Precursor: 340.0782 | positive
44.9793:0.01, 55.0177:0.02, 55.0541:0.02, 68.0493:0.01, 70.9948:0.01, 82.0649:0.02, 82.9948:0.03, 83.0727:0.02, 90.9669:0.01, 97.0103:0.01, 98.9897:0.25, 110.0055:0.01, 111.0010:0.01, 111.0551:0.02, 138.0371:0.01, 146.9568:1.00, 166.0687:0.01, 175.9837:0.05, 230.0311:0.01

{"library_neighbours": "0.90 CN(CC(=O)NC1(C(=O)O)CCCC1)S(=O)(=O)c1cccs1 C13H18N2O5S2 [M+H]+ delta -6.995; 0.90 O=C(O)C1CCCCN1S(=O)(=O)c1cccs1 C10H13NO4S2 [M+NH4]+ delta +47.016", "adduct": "[M+H]+", "formula": "C14H17N3O3S2", "groups": "sulfonamide, piperidine, thiophene", "smiles": "Cc1ccc(OC2CCCN(S(=O)(=O)c3cccs3)C2)nn1", "instrument": "Orbitrap ID-X", "collision_energy": "60% (normalized)"}
